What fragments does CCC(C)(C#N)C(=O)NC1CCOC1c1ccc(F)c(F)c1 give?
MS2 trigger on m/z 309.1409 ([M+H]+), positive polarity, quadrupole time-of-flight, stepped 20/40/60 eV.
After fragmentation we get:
ABUNDANT: 127.036 [C7H5F2+], 165.052 [C10H7F2+], 183.063 [C10H9F2O+], 279.132 [C15H17F2N2O+], 291.131 [C16H17F2N2O+]. LESS ABUNDANT: 82.065 [C5H8N+], 115.055, 127.087 [C6H11N2O+], 133.045 [C9H6F+], 141.015 [C7H3F2O+], 145.045 [C10H6F+], 155.067 [C9H9F2+], 181.070 [C10H9F2N+], 182.078 [C10H10F2N+], 263.099 [C14H13F2N2O+], 309.140 [C16H19F2N2O2+].
